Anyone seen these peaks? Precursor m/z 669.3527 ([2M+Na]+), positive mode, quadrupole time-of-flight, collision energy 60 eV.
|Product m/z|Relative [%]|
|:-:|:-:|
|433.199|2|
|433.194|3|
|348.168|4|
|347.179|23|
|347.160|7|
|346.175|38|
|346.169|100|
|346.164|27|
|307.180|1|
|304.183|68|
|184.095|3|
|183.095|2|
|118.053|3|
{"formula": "C17H23F2N3O", "rdbe": "7", "smiles": "C1=CCC2CN(C(=O)c3nn(CC(C)C)cc3C(F)F)CC2C1"}
